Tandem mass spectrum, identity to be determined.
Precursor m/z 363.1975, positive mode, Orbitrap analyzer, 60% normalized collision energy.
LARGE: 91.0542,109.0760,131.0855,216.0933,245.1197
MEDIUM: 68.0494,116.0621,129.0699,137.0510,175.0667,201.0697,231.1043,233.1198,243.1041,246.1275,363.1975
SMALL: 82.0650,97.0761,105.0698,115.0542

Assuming [M+H]+, subtracting the adduct gives 363.1975 - 1.0073 = 362.1902 Da for the neutral.
5 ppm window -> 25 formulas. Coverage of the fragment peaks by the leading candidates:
C15H31N4O2PS -0.9 ppm, 85%
C22H23FN4 -1.2 ppm, 100%
C19H24F2N4O -4.4 ppm, 98%
Rather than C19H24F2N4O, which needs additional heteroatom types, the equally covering C22H23FN4 is selected (-1.2 ppm, RDBE 13).
Here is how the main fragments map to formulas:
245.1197 C13H14FN4+, loss of C9H10
233.1198 C12H14FN4+, loss of C10H10
216.0933 C12H11FN3+, loss of C10H13N
131.0855 C10H11+, loss of C12H13FN4
129.0699 C10H9+, loss of C12H15FN4
109.0760 C6H9N2+, loss of C16H15FN2
91.0542 C7H7+, loss of C15H17FN4; benzyl/tropylium
Structural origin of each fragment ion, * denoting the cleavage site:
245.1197 *CN(*)c1nc(Nc2ccc(F)cc2)nc(C)c1C
233.1198 *N(*)c1nc(Nc2ccc(F)cc2)nc(C)c1C
216.0933 *c1nc(Nc2ccc(F)cc2)nc(C)c1C
131.0855 *CCc1ccccc1C(*)C
Output: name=Revaprazan; formula=C22H23FN4; smiles=Cc1nc(Nc2ccc(F)cc2)nc(N2CCc3ccccc3C2C)c1C
